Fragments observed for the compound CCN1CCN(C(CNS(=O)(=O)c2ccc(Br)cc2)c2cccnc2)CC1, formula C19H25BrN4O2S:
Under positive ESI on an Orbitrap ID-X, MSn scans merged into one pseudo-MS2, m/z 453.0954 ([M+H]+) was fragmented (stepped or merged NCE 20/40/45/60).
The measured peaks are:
44.0495=32 C2H6N+
56.0494=6 C3H6N+
58.0650=15 C3H8N+
65.0385=13 C5H5+
72.0806=37 C4H10N+
75.0228=20 C6H3+
76.0307=43 C6H4+
84.0806=7 C5H10N+
92.0494=10 C6H6N+
94.0412=14
99.0915=7 C5H11N2+
113.1072=16 C6H13N2+
115.1229=100 C6H15N2+
119.0603=51 C7H7N2+
154.9491=12 C6H4Br+
172.9597=33
182.9553=81
218.9111=66 C6H4BrO2S+
338.9795=7 C13H12BrN2O2S+
453.0953=49 C19H26BrN4O2S+
